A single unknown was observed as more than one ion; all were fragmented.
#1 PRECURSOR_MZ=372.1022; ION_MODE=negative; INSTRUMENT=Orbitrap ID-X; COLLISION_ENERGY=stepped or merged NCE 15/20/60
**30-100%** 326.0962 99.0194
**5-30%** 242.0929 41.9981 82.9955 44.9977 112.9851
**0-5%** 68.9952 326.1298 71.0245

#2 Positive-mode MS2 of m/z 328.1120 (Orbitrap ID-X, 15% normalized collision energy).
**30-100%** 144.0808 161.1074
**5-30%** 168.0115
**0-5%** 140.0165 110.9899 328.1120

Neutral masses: 327.1040 from 372.1022 as [M+HCOO]-; 327.1047 from 328.1120 as [M+H]+.
1. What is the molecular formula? C17H17N3O2S
2. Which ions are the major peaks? from the [M+H]+ precursor, 168.0115 C7H6NO2S+; 161.1074 C10H13N2+; 144.0808 C10H10N+
3. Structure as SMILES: O=C(CNC(=O)c1cccs1)NCCc1c[nH]c2ccccc12
4. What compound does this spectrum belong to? N-[2-(1H-indol-3-yl)ethyl]-2-[(thiophen-2-yl)formamido]acetamide
